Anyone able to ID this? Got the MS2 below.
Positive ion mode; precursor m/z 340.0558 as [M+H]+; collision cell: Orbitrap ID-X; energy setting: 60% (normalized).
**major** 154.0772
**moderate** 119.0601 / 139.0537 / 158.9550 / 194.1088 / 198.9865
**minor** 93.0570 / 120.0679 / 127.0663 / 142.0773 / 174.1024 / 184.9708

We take [M+H]+, so the intact neutral weighs 340.0558 - 1.0073 = 339.0485 Da.
The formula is C13H15BrFN5 (-2.8 ppm, RDBE 8).
Observed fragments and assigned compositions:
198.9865 C7H8BrN2+, loss of C6H8FN3
194.1088 C10H13FN3+, loss of C3H3BrN2
158.9550 C4H4BrN2+, loss of C9H12FN3
154.0772 C7H9FN3+, loss of C6H7BrN2
119.0601 C7H7N2+, loss of C6H9BrFN3
Answer: 4-{3-[(4-bromo-1H-pyrazol-1-yl)methyl]azetidin-1-yl}-6-ethyl-5-fluoropyrimidine; C13H15BrFN5; CCc1ncnc(N2CC(Cn3cc(Br)cn3)C2)c1F
